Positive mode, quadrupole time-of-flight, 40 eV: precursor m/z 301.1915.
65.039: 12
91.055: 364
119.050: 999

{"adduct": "[M+H-H2O]+", "neutral_mass": "318.1943", "formula": "C18H26N2O3", "name": "N-(2-cyclopropyl-2-hydroxyethyl)-3-methyl-2-[(2-methylphenyl)formamido]butanamide", "smiles": "Cc1ccccc1C(=O)NC(C(=O)NCC(O)C1CC1)C(C)C"}
